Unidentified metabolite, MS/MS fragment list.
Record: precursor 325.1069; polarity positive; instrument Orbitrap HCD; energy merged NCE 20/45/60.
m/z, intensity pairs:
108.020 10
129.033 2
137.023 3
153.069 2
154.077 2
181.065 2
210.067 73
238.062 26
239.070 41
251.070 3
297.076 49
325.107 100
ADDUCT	[M+H]+
NEUTRAL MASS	324.0998
PRECURSOR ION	C19H17O5+
FORMULA	C19H16O5
CLASS	Phenylpropanoids and polyketides > Flavonoids > Flavones
GROUPS	ester, benzene ring
NAME	Efloxate
SMILES	CCOC(=O)COc1ccc2c(=O)cc(-c3ccccc3)oc2c1
